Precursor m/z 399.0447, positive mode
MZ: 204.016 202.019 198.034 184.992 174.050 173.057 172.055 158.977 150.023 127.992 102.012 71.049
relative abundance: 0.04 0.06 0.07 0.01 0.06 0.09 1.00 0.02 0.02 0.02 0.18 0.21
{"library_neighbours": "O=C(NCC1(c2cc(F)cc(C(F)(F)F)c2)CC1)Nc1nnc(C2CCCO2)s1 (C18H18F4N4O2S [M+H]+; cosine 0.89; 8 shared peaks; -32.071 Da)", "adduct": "[M+H]+", "neutral_mass": "398.0371", "formula": "C16H16Cl2N4O2S", "smiles": "c1(C2CC2NC(=O)Nc2nnc(C3CCCO3)s2)c(Cl)cccc1Cl", "name": "rac-3-[(1R,2S)-2-(2,6-dichlorophenyl)cyclopropyl]-1-[5-(oxolan-2-yl)-1,3,4-thiadiazol-2-yl]urea", "instrument": "Bruker timsTOF Pro 2", "collision_energy": "40 eV", "ccs": "188.9"}
